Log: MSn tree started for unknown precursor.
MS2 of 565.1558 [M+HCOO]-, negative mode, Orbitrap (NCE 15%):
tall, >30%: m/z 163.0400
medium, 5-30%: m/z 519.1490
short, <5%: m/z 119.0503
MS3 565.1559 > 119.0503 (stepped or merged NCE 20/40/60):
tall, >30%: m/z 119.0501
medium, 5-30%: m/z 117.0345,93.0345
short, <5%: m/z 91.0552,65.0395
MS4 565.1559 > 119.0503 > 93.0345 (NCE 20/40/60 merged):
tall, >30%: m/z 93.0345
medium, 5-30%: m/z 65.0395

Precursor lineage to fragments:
C26H29O14- -(C18H22O13)-> C8H7O- -(C2H2)-> C6H5O-
- Top-ranked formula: C25H28O12
- Compound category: Hydrolyzable tannins
- Proposed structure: COc1cc(C(=O)OCC2OC(Oc3ccccc3C=CC(=O)O)C(O)C(O)C2O)cc(OC)c1OC
